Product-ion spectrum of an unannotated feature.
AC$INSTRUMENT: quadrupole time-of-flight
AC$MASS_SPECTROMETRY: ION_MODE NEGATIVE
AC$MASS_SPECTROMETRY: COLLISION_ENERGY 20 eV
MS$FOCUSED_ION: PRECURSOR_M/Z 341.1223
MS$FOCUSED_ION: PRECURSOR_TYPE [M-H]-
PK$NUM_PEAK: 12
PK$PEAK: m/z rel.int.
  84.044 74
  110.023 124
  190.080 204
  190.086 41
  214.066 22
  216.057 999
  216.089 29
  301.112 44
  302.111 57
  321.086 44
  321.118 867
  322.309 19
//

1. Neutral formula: C15H17F3N4O2
2. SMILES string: Cc1cc(NC(=O)N(CCO)CC(F)F)nn1-c1cccc(F)c1
